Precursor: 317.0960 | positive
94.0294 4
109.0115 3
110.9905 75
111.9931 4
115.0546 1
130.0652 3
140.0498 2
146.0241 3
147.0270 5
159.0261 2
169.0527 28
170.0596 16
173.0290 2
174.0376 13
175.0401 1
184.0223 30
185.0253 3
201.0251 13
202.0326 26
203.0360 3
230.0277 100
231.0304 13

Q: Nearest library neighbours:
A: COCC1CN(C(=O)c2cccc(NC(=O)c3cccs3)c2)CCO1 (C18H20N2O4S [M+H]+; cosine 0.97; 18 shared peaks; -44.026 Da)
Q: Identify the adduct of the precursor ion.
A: [M+H]+
Q: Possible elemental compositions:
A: C24H12O (-0.3 ppm), C16H16N2O3S (+1.8 ppm), C9H19ClFN4O3P (+6.3 ppm), C9H21N2O6PS (+9.3 ppm); 64 CHNOPSFCl formulas within 10 ppm
Q: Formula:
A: C16H16N2O3S
Q: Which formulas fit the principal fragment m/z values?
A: 230.0277 C12H8NO2S+, 202.0326 C11H8NOS+, 201.0251 C11H7NOS+, 184.0223 C11H6NS+, 174.0376 C10H8NS+, 170.0596 C11H8NO+, 169.0527 C11H7NO+, 110.9905 C5H3OS+
Q: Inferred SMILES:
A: N1(C(=O)c2cccc(NC(=O)c3cccs3)c2)CCOCC1
Q: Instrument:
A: Bruker timsTOF Pro 2
Q: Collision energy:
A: 40 eV
Q: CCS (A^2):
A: 175.0
